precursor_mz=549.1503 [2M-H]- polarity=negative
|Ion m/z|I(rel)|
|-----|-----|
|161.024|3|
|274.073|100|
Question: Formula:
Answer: C14H13NO5
Question: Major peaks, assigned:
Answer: 274.073 C14H12NO5-
Question: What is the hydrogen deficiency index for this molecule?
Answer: 9
Question: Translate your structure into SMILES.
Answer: O=C(O)C1COCCN1C(=O)c1cc2ccccc2o1
Question: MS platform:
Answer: Bruker timsTOF Pro 2
Question: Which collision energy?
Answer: 20 eV
Question: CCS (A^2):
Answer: 219.1
